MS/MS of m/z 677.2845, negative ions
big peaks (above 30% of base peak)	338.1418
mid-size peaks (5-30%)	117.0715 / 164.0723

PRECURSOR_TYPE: [2M-H]-. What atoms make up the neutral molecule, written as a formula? C20H21NO4. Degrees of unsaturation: 11. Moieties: carboxylic acid, amide, benzene ring, pyrrolidine. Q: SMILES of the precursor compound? C(=O)(COCc1ccccc1)N1CC(C(=O)O)C(c2ccccc2)C1. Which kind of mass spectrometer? Bruker timsTOF Pro 2. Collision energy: 20/40/60 eV combined. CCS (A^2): 259.7.
